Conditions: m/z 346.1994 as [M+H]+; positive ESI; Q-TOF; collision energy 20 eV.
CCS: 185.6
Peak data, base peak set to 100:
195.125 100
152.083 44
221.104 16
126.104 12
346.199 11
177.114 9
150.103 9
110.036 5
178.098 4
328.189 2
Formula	C16H23N7O2
Smiles	CC(C)n1ccc(NC(=O)NC2CCCN(c3ccn(C)n3)C2=O)n1
